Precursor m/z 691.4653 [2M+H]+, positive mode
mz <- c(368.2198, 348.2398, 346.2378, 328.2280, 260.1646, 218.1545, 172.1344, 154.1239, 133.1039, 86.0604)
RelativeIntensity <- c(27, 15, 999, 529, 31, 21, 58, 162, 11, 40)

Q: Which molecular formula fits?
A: C21H31NO3
Q: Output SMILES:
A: CC(C)c1ccc(CCC(=O)N2CCOCC2C2CCCC2O)cc1
Q: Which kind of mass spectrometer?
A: Bruker timsTOF Pro 2
Q: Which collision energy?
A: 20/40/60 eV combined
Q: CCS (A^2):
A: 270.8
